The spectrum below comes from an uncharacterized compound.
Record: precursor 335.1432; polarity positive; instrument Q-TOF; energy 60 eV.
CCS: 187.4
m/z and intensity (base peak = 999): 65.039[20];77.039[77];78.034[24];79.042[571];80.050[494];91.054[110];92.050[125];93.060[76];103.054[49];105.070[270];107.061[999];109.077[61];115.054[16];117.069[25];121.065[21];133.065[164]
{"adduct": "[M+H]+", "formula": "C17H22N2O3S", "smiles": "COc1cc(C)c(C(C)C)cc1S(=O)(=O)NCc1cccnc1"}
